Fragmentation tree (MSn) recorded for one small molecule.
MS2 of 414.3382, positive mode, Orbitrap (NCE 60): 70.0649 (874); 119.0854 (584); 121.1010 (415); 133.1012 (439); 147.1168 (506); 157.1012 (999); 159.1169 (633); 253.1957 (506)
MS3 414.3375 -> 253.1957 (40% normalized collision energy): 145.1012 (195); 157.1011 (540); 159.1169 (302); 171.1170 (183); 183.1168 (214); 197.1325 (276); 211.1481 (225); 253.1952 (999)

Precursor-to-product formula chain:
C27H44NO2+ -(C8H19NO2)-> C19H25+
adduct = [M+H]+
formula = C27H43NO2
class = Steroids and steroid derivatives / Steroidal alkaloids
smiles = CC1CCC2(NC1)OC1CC3C4CC=C5CC(O)CCC5(C)C4CCC3(C)C1C2C
name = solasodine
main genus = Solanum
